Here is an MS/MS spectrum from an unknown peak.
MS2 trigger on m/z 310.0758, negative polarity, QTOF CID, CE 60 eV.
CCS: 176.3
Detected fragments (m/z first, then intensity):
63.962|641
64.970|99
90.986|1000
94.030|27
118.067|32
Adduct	[M-H]-
Formula	C14H17NO5S
Smiles	O=C(O)c1ccc(CCNC(=O)C2CCS(=O)(=O)C2)cc1
Name	4-{2-[(1,1-dioxo-1lambda6-thiolan-3-yl)formamido]ethyl}benzoic acid
